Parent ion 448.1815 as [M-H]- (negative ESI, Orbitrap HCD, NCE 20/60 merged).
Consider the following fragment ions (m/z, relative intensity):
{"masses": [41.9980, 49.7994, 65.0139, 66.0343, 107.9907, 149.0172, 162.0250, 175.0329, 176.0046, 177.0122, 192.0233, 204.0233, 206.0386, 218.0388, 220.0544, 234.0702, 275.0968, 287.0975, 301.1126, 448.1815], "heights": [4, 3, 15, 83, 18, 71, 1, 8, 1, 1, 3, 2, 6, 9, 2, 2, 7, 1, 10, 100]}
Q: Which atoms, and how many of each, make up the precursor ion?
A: C24H26N5O2S-
Q: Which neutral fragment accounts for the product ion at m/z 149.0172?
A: C17H21N3O2
Q: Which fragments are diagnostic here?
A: 41.9980 = cyanate
Q: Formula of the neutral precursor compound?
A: C24H27N5O2S
Q: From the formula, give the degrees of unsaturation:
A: 14
Q: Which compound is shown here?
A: 1-BENZYL-3-{4-[3-(THIOPHEN-2-YL)-1H-PYRAZOLE-5-CARBONYL]-1,4-DIAZEPAN-1-YL}PYRROLIDIN-2-ONE
Q: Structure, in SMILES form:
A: O=C(c1cc(-c2cccs2)[nH]n1)N1CCCN(C2CCN(Cc3ccccc3)C2=O)CC1
